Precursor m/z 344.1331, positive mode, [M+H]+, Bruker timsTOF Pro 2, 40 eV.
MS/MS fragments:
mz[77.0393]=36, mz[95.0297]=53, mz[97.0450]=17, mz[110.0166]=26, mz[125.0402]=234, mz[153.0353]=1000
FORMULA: C16H22FNO4S
PRECURSOR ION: C16H23FNO4S+
SMILES: COc1cc(C(=O)N(C)C2CCCCC2S(C)(=O)=O)ccc1F
